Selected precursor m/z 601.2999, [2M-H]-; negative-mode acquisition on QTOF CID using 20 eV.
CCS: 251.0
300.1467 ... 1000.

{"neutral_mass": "301.1539", "formula": "C15H19N5O2"}
